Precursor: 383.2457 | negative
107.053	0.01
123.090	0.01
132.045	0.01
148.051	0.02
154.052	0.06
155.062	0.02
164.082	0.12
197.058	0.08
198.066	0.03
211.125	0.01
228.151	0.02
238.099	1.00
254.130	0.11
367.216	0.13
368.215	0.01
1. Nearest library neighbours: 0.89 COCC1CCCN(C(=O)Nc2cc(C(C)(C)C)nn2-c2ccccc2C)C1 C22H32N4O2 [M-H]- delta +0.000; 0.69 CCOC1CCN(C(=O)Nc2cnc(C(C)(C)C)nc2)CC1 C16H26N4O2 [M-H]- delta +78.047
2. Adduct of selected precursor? [M-H]-
3. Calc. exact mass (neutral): 384.2525
4. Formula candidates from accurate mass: C14H34ClFN8O (+0.4 ppm), C22H32N4O2 (+1.2 ppm), C11H32N10O5 (-7.1 ppm); 37 CHNOPSFCl formulas within 10 ppm
5. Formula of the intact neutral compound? C22H32N4O2
6. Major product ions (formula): 367.216 C21H27N4O2-; 254.130 C15H16N3O-; 238.099 C14H12N3O-; 164.082 C8H10N3O-; 154.052 C10H6N2-
7. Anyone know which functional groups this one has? urea; benzene ring; piperidine; pyrazole
8. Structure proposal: CCOC1CCN(C(=O)Nc2cc(C(C)(C)C)nn2-c2ccccc2C)CC1
9. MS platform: Bruker timsTOF Pro 2
10. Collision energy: 60 eV
11. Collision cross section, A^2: 208.7
